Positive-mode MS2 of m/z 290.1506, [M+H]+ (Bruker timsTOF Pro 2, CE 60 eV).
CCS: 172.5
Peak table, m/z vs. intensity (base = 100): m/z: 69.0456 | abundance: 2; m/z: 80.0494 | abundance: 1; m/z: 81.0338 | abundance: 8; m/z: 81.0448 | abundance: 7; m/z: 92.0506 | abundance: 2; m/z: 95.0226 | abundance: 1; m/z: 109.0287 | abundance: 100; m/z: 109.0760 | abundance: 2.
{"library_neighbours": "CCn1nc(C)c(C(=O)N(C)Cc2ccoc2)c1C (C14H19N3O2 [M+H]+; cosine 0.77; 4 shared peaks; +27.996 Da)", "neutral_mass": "289.1426", "formula": "C15H19N3O3", "name": "N-[(2R,3S)-2-(1-ethyl-1H-pyrazol-4-yl)oxolan-3-yl]-3-methylfuran-2-carboxamide", "smiles": "CCn1cc(C2OCCC2NC(=O)c2occc2C)cn1"}
